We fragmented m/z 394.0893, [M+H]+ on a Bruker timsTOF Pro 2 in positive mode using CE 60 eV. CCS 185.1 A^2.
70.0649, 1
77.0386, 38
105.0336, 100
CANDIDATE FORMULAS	C17H19N3O4S2 (+0.8 ppm), C10H16F5N7S2 (-2.2 ppm), C9H16Cl2F3N9O (+3.4 ppm), C11H22Cl2FN5O3S (+4.0 ppm); 170 CHNOPSFCl formulas within 10 ppm
FORMULA	C17H19N3O4S2
PRECURSOR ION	C17H20N3O4S2+
SMILES	c1ccccc1C(=O)Nc1nc(CC(=O)N(C)C2CCS(=O)(=O)C2)cs1
